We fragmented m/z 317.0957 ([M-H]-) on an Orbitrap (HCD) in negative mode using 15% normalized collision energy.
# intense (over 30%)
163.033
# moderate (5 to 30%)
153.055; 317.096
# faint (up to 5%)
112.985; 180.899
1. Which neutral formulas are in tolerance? C9H15FN8O2S (+2.2 ppm), C16H18N2O3S (-2.6 ppm), C16H21ClF2S (+2.9 ppm), C10H23ClN2O5S (+4.3 ppm), C13H20Cl2N4O (+4.9 ppm); 34 CHNOPSFCl formulas within 5 ppm
2. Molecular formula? C16H18N2O3S
3. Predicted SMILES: C1(C(=O)O)CCCCC1C(=O)Nc1nc2c(C)cccc2s1
